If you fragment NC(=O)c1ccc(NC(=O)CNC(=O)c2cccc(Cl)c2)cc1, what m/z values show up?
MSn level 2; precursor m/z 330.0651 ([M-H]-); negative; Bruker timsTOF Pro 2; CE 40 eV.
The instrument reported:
194.0013 / 13 [C9H5ClNO2-], 150.0117 / 32 [C8H5ClN-], 135.0568 / 100 [C7H7N2O-], 117.0465 / 14 [C7H5N2-], 92.0513 / 52 [C6H6N-]
CCS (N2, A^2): 182.6
